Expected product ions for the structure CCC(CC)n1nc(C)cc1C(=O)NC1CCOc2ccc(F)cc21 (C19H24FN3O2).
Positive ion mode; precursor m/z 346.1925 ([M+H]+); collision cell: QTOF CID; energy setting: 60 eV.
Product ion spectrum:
77.039 (0.105);
103.055 (0.622);
109.041 (1.000);
123.061 (0.455) C8H8F+;
133.046 (0.033) C9H6F+;
151.056 (0.195) C9H8FO+
Ion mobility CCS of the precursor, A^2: 187.9
